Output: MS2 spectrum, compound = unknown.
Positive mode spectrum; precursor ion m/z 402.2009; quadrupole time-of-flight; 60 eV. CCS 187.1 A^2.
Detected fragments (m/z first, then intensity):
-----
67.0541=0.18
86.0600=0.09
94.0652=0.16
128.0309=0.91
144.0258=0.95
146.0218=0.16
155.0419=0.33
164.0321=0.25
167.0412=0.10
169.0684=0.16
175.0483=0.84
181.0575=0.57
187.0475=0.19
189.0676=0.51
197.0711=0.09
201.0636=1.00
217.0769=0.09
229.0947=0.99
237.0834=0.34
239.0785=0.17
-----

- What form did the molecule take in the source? [M+H]+
- What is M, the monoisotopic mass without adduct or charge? 401.1926
- Empirical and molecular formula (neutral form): C19H26F3N3O3
- What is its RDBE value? 7
- Top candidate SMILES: COCCC1COCCN1C(=O)C1CCCN(c2ncccc2C(F)(F)F)C1
